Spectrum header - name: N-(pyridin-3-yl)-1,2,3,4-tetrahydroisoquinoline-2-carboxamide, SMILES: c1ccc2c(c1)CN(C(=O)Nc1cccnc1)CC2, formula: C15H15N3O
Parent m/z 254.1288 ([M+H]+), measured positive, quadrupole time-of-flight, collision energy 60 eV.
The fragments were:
121.0400=100|78.0342=14|93.0450=8|115.0546=8|94.0293=6|116.0497=3|142.0655=3|91.0546=3|105.0701=3|140.0502=2
